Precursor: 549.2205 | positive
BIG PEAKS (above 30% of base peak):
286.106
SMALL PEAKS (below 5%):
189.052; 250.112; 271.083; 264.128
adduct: [2M+Na]+
formula: C14H17NO4
fragments: 286.106 C14H17NNaO4+
smiles: COc1ccccc1CC(=O)N1CCCC1C(=O)O
instrument: Bruker timsTOF Pro 2
collision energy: 40 eV
ccs: 210.7
